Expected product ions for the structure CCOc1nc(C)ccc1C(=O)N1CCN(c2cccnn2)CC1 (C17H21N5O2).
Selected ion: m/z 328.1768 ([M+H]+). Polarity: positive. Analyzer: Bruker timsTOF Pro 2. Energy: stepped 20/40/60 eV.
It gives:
328.1772 23 C17H22N5O2+
300.1461 4 C15H18N5O2+
193.1453 3
165.1141 5 C8H13N4+
164.0714 100 C9H10NO2+
138.0556 3 C7H8NO2+
136.0399 83 C7H6NO2+
120.0450 3 C7H6NO+
108.0448 14 C6H6NO+
92.0502 4 C6H6N+
80.0504 8 C5H6N+
CCS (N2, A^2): 180.0
